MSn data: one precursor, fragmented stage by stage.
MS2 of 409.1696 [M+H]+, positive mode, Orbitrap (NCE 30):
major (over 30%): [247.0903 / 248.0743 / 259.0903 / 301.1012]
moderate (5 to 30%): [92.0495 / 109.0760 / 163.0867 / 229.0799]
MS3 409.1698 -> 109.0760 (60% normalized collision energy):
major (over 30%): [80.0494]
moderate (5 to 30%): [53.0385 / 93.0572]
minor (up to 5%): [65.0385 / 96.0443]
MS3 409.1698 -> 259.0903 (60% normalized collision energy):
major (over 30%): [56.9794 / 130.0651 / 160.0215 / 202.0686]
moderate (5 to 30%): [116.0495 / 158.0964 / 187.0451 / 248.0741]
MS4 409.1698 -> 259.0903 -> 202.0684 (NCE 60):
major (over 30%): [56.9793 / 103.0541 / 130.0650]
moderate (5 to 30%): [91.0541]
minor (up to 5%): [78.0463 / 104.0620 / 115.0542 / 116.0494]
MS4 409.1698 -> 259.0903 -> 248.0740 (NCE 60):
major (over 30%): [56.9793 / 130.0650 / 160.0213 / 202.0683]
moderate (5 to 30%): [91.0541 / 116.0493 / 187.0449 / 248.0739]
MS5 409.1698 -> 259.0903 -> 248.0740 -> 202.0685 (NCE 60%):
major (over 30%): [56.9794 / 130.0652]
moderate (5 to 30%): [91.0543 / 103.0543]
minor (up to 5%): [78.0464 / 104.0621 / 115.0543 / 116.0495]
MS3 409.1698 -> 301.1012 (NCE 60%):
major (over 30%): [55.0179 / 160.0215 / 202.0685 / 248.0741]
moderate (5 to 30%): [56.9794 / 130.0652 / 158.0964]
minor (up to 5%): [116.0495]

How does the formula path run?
C22H25N4O2S+ -(C16H16N2O2S)-> C6H9N2+
C22H25N4O2S+ -(C8H10N2O)-> C14H15N2OS+ -(C2H3NO)-> C12H12NS+
C22H25N4O2S+ -(C6H8N2)-> C16H17N2O2S+
Question: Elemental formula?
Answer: C22H24N4O2S
Question: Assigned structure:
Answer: CC(C)c1ccc(-c2nc(C(=O)NCCC(=O)NCc3cccnc3)cs2)cc1
